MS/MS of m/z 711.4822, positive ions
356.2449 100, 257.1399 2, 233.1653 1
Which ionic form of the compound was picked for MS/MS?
[2M+H]+
MONOISOTOPIC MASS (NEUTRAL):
355.2372
MolecularFormula:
C20H29N5O
Major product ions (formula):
356.2449 C20H30N5O+
Suggested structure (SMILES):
Cc1cc(C(=O)N2CCC(C)CC2)ccc1NCc1cn(C(C)C)nn1
Instrument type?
Bruker timsTOF Pro 2
Energy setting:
20 eV
CCS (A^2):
268.5
